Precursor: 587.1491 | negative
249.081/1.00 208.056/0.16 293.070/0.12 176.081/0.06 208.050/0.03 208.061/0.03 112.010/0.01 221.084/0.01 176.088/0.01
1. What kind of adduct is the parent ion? [2M-H]-
2. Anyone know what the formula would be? C12H14N4O3S
3. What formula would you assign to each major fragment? 249.081 C11H13N4OS-
4. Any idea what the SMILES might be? CCc1cc(C(=O)NCc2nc(C(=O)O)cs2)n(C)n1
5. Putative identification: 2-{[(3-ethyl-1-methyl-1H-pyrazol-5-yl)formamido]methyl}-1,3-thiazole-4-carboxylic acid
6. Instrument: Bruker timsTOF Pro 2
7. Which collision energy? 40 eV
8. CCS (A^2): 232.3
